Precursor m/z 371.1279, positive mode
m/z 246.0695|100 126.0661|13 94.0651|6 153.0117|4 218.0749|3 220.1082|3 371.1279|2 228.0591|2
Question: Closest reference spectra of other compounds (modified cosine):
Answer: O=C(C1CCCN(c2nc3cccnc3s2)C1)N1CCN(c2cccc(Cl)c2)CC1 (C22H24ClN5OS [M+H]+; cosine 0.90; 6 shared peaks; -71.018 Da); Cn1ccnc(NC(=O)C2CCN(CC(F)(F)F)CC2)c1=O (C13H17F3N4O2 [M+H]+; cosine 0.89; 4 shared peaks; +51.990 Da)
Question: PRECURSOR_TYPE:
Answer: [M+H]+
Question: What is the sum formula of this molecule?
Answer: C17H18N6O2S
Question: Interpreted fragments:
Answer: 246.0695 C12H12N3OS+, 218.0749 C11H12N3S+, 126.0661 C5H8N3O+, 94.0651 C6H8N+
Question: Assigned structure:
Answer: COc1cc(NC(=O)C2CCCN(c3ncnc4sccc34)C2)ncn1
Question: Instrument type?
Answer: Orbitrap ID-X
Question: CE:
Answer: NCE 30%
